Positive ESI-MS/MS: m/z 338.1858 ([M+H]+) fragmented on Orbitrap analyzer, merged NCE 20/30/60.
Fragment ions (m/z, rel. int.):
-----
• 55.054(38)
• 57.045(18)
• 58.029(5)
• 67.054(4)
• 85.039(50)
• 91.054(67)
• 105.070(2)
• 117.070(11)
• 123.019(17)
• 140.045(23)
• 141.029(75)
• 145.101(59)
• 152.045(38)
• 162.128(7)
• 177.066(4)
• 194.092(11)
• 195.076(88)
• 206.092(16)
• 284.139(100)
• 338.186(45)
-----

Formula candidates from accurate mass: C17H27ClF3N (+0.3 ppm), C20H23N3O2 (-1.5 ppm), C15H26F3N3S (-4.2 ppm), C14H29Cl2N5 (-4.4 ppm), C13H28FN5S2 (+4.5 ppm); 15 CHNOPSFCl formulas within 5 ppm
Neutral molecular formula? C20H23N3O2
Ring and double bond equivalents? 11
Functional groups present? amide; benzene ring; pyrrolidine
Proposed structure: O=C(c1cnc(OCC2CC2)cn1)N1CCCC1Cc1ccccc1
